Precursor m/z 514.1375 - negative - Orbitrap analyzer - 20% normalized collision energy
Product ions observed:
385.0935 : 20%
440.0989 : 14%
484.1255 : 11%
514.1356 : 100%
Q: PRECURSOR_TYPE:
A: [M-H]-
Q: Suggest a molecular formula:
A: C21H24F3N5O5S
Q: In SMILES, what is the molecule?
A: Cc1[nH]nc(C(F)(F)F)c1Cc1sc2c(c1C(=O)N1CC(C)(O)CO1)c(=O)n(C)c(=O)n2C(C)C
